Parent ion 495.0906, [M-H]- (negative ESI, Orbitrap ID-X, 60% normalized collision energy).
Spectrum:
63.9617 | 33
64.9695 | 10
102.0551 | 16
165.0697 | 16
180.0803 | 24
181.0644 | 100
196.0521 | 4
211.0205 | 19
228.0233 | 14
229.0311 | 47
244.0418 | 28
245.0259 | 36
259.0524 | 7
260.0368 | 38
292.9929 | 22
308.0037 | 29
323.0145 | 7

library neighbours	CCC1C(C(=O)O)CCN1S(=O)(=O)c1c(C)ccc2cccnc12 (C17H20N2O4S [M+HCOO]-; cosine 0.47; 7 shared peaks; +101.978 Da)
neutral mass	496.0974
formula	C21H24N2O8S2
smiles	CCC(NS(=O)(=O)c1ccc2c(c1)Cc1cc(S(=O)(=O)NC(CC)C(=O)O)ccc1-2)C(=O)O
